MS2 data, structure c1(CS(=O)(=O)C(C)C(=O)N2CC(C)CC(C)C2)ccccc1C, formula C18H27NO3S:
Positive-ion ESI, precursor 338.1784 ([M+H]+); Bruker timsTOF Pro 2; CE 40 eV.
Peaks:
```
77.039  5
79.054  5
103.055  4
105.070  100
154.123  6
168.139  2
```
Collision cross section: 172.0
